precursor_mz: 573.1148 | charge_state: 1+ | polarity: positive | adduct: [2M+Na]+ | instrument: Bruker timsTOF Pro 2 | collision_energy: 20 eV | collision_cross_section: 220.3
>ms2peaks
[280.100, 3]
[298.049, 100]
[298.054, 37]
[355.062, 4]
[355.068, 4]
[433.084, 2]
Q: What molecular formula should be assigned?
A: C14H13NO3S
